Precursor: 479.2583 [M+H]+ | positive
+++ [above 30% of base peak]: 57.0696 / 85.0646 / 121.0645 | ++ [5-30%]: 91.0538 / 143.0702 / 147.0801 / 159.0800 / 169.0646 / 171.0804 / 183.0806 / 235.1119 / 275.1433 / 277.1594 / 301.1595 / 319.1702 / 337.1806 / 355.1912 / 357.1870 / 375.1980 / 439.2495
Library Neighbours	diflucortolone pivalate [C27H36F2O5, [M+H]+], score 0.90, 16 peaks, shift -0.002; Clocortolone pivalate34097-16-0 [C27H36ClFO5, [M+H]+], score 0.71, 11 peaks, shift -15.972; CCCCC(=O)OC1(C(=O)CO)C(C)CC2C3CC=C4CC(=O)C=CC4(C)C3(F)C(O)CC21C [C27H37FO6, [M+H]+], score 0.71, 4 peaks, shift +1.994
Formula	C27H36F2O5
Precursor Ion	C27H37F2O5+
Fragments	337.1806 C19H26FO4+; 319.1702 C19H24FO3+; 121.0645 C8H9O+; 85.0646 C5H9O+; 57.0696 C4H9+
Rdbe	9
Class	Lipids and lipid-like molecules > Steroids and steroid derivatives > Pregnane steroids
Groups	ester, ketone, alcohol, steroid-type tetracycle
Smiles	CCCCC(=O)OCC(=O)C1C(C)CC2C3CC(F)C4=CC(=O)C=CC4(C)C3(F)C(O)CC21C
Name	diflucortolone valerate
Instrument	Orbitrap ID-X
Collision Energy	NCE 15/20/60 merged
